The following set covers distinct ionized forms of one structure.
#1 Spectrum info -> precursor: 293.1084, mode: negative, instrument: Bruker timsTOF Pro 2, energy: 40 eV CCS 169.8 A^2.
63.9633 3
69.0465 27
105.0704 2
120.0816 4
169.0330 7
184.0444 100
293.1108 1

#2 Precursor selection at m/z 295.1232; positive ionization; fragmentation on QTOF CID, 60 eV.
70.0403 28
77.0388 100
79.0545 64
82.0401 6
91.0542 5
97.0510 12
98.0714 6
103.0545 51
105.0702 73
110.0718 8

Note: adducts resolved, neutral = 294.1157 from 293.1084 as [M-H]-; 294.1159 from 295.1232 as [M+H]+.
formula: C13H18N4O2S
fragments: from the [M-H]- precursor, 184.0444 C8H10NO2S-, 169.0330 C8H9O2S-, 63.9633 O2S-
name: N-[(4-ethyl-4H-1,2,4-triazol-3-yl)methyl]-2,5-dimethylbenzene-1-sulfonamide
smiles: n1cn(CC)c(CNS(=O)(=O)c2cc(C)ccc2C)n1
